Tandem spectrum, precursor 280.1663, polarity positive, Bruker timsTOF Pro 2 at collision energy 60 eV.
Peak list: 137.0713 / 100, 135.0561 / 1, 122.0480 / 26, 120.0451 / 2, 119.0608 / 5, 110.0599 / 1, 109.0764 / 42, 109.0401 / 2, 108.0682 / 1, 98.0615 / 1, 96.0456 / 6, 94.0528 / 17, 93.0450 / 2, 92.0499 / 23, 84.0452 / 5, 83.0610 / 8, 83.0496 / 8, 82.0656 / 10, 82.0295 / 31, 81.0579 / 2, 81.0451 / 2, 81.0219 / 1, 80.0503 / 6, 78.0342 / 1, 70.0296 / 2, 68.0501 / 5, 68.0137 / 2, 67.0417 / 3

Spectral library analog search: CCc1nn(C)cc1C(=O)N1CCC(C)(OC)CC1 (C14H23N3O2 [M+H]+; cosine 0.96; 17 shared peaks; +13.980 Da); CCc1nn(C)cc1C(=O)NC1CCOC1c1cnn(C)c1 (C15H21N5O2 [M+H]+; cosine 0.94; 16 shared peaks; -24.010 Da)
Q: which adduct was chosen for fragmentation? [M+H]+
Give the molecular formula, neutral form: C14H21N3O3
Q: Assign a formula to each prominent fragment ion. 137.0713 C7H9N2O+; 122.0480 C6H6N2O+; 109.0764 C6H9N2+; 94.0528 C5H6N2+; 92.0499 C6H6N+; 83.0496 C5H7O+; 82.0656 C5H8N+; 82.0295 C4H4NO+
Canonical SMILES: C1CC2(CO1)CN(C(=O)c1cn(C)nc1CC)CCO2
